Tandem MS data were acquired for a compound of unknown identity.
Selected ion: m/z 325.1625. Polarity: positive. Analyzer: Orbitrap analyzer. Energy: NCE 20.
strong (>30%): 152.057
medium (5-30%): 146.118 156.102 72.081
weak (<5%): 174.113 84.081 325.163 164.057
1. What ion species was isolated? [M+H]+
2. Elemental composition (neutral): C13H20N6O4
3. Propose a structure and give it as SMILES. CC(C)C(N)C(=O)OCCOCn1cnc2c(=O)nc(N)[nH]c21
4. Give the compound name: Valacyclovir
